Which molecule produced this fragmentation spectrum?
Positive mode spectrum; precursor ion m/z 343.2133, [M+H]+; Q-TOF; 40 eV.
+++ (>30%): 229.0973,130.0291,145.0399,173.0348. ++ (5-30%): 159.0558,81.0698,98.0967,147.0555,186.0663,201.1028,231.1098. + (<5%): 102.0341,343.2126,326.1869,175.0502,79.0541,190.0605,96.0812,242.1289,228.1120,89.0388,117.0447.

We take [M+H]+, so the intact neutral weighs 343.2133 - 1.0073 = 342.2060 Da.
Formula: C19H26N4O2, +1.3 ppm, RDBE 9 (one of 34 candidates at 10 ppm).
Observed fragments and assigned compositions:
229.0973 C13H13N2O2+, loss of C6H14N2
173.0348 C9H5N2O2+, loss of C10H22N2
159.0558 C9H7N2O+, loss of C10H20N2O
145.0399 C8H5N2O+, loss of C11H22N2O
130.0291 C8H4NO+, loss of C11H23N3O
Result: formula C19H26N4O2, SMILES CC(C)Cn1nc(C(=O)N2CC(CN)CC2C)c2ccccc2c1=O
